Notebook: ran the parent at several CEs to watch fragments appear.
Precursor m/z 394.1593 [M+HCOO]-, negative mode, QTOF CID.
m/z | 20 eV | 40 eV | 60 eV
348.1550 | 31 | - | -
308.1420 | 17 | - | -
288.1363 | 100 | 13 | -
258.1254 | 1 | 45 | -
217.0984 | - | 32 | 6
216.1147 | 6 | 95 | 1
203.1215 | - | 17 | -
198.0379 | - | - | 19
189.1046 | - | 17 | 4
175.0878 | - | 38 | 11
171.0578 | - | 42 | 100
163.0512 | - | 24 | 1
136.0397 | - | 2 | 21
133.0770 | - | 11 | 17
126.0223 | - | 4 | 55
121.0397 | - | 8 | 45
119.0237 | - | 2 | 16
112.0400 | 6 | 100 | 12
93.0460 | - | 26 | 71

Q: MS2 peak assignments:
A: 348.1550 C15H21F3N3O3-, 308.1420 C15H19FN3O3-, 217.0984 C12H13N2O2-, 216.1147 C12H14N3O-, 189.1046 C8H14FN2O2-, 175.0878 C10H11N2O-, 171.0578 C7H8FN2O2-, 163.0512 C8H7N2O2-
Q: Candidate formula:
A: C15H22F3N3O3
Q: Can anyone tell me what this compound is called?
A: N-[2-(3,5-dimethyl-1,2-oxazol-4-yl)propyl]-4-(2,2,2-trifluoroethyl)morpholine-3-carboxamide
Q: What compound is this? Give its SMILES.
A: Cc1noc(C)c1C(C)CNC(=O)C1COCCN1CC(F)(F)F
